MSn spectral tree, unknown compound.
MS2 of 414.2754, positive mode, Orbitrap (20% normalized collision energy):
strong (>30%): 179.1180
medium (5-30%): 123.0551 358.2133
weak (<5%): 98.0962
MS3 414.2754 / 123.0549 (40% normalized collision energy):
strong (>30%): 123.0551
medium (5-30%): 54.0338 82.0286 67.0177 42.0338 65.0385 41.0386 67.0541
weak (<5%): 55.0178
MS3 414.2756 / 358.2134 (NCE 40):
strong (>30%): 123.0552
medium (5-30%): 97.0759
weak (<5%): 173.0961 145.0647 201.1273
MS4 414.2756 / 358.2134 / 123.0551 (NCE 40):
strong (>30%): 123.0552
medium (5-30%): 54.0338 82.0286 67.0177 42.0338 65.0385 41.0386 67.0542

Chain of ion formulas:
C24H36N3O3+, minus C18H29NO2 gives C6H7N2O+
C24H36N3O3+, minus C4H8 gives C20H28N3O3+, minus C14H21NO2 gives C6H7N2O+
The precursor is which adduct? [M+H]+
What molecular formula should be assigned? C24H35N3O3
Identify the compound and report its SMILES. CCOc1ccc(C2(CNC(=O)c3c(C)nn(C(C)(C)C)c3C)CCOCC2)cc1
